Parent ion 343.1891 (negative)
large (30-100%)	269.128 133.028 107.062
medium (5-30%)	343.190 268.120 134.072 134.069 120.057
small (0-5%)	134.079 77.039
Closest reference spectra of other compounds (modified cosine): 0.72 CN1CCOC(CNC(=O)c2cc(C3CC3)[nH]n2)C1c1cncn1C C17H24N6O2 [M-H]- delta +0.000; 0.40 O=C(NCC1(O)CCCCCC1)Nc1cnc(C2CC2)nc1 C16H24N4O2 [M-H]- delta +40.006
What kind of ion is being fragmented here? [M-H]-
Anyone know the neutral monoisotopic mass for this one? 344.1961
Based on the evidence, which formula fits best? C17H24N6O2
Assign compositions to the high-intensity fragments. 268.120 C14H14N5O-, 134.072 C7H8N3-, 120.057 C6H6N3-, 107.062 C6H7N2-
Double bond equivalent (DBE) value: 9
Write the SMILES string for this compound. CN1CCOC(CNC(=O)c2n[nH]c3c2CCC3)C1c1cncn1C
Which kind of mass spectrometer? Bruker timsTOF Pro 2
CE: 40 eV
Collision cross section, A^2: 185.3
